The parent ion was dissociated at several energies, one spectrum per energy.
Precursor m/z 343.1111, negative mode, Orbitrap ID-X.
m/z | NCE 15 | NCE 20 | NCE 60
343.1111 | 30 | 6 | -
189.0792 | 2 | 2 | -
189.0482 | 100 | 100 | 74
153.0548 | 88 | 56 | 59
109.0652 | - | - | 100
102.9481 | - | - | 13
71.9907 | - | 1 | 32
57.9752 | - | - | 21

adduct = [M-H]-
formula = C18H20N2O3S
smiles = Cc1ccc(-c2csc(NC(=O)C3CCCCC3C(=O)O)n2)cc1
